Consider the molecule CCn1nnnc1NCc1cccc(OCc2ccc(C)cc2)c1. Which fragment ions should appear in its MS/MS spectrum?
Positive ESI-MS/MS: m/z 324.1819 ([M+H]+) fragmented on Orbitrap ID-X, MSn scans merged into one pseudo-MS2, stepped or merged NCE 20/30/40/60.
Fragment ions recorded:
51.023,"305"
77.038,"297"
79.054,"256"
103.054,"183"
104.062,"240"
105.070,"1000"
211.112,"224"
324.182,"345"
